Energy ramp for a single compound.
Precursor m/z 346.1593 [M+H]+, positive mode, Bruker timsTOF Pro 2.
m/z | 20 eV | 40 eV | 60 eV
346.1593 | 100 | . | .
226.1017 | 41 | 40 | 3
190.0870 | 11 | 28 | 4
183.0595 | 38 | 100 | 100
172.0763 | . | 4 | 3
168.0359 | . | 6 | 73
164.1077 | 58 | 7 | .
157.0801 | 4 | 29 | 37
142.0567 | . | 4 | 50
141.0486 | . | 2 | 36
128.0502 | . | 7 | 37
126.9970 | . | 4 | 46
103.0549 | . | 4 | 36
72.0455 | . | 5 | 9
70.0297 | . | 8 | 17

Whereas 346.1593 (C18H24N3O2S+) is the most intense fragment under gentle conditions, 183.0595 (C8H11N2OS+) prevails under harsh ones.
MS2 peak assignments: 226.1017 C10H16N3OS+; 190.0870 C11H12NO2+; 183.0595 C8H11N2OS+; 168.0359 C7H8N2OS+; 164.1077 C10H14NO+; 157.0801 C7H13N2S+; 142.0567 C6H10N2S+; 141.0486 C6H9N2S+. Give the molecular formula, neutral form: C18H23N3O2S. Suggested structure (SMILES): CC(C)(C)c1cnc(NC(=O)N2CCOCC2c2ccccc2)s1.
